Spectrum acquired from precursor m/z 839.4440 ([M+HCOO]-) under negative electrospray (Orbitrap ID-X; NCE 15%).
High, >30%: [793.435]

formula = C42H66O14
class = Prenol lipids / Terpene glycosides
np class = Terpenoids > Triterpenoids > Oleanane triterpenoids
groups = carboxylic acid; ester; alcohol; glycoside
smiles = CC1(C)CCC2(C(=O)OC3OC(CO)C(O)C(O)C3O)CCC3(C)C(=CCC4C5(C)CCC(OC6OC(C(=O)O)C(O)C(O)C6O)C(C)(C)C5CCC43C)C2C1
name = Wedelin
reported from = Panax japonicus, Chenopodium quinoa, Panax stipuleanatus and others
